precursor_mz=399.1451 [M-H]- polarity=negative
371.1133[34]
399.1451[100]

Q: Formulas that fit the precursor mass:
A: C14H26ClFN4O6 (-0.3 ppm), C17H31Cl2FN2OS (+1.4 ppm), C14H30FN4O2PS2 (-2.0 ppm), C23H20N4O3 (-2.9 ppm), C17H24F4O6 (+3.7 ppm); 68 CHNOPSFCl formulas within 5 ppm
Q: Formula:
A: C23H20N4O3
Q: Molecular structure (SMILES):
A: c1cccc(OCC)c1C(=O)Nc1ccc(-n2c(C)nc3ncccc3c2=O)cc1
Q: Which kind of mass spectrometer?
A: Orbitrap ID-X
Q: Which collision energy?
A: NCE 20
